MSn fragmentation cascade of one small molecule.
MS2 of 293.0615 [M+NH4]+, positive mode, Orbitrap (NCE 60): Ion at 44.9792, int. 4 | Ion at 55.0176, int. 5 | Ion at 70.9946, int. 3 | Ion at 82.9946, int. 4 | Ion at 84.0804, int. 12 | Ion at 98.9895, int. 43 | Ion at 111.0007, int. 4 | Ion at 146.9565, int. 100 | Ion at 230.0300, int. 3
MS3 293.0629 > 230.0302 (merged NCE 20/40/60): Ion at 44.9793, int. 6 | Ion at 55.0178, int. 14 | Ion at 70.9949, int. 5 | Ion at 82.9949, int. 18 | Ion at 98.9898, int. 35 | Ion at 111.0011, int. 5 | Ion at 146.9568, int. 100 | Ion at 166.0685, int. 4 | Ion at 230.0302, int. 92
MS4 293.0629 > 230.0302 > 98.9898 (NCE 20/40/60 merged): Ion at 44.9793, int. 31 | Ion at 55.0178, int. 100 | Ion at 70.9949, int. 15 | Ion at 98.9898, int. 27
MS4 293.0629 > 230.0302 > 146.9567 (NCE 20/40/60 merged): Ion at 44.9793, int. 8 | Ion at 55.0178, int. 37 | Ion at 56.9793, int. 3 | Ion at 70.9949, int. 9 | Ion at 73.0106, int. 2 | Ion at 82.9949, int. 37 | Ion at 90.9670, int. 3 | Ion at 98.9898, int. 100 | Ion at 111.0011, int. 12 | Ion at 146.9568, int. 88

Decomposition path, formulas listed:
C10H17N2O4S2+ -(CH5NO2)-> C9H12NO2S2+ -(C5H9N)-> C4H3O2S2+
{"formula": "C10H13NO4S2", "smiles": "O=C(O)C1CCCCN1S(=O)(=O)c1cccs1", "name": "1-(thiophene-2-sulfonyl)piperidine-2-carboxylic acid"}
